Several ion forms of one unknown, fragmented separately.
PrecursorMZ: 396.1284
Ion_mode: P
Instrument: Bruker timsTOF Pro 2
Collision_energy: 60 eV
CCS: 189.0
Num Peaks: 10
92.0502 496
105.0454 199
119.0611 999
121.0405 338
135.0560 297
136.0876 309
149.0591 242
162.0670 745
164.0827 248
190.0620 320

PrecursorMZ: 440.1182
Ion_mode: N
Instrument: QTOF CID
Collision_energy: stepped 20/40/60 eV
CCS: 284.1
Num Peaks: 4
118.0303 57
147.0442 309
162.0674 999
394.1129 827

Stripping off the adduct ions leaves 395.1211 from 396.1284 as [M+H]+; 395.1200 from 440.1182 as [M+HCOO]-.
Formula: C17H16F3N5O3
Fragments: from the [M+HCOO]- precursor, 394.1129 C17H15F3N5O3-; 162.0674 C8H8N3O-; 118.0303 C7H4NO-
Smiles: Cn1nc(-c2ccco2)cc1NC(=O)NCc1ccc(OCC(F)(F)F)nc1
